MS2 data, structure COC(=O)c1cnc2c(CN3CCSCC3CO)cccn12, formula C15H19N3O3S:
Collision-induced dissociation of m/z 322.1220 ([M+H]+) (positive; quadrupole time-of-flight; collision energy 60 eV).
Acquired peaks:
77.039: 0.24, 95.049: 0.72, 102.034: 0.26, 104.050: 0.31, 118.053: 0.28, 119.037: 0.19, 129.045: 0.27, 130.049: 0.16, 131.061: 0.24, 134.060: 1.00, 146.048: 0.57, 157.040: 0.36, 159.055: 0.39, 161.071: 0.20, 174.043: 0.22, 189.066: 0.46
CCS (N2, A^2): 172.5
